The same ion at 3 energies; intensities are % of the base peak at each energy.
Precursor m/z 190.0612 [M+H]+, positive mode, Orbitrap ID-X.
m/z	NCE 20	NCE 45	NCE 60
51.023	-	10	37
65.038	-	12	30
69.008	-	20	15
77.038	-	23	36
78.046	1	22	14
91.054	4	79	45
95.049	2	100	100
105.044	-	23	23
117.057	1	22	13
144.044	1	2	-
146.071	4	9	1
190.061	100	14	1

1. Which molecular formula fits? C9H7N3O2
2. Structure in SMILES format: n1cc(C(=O)O)n(-c2ccccc2)n1
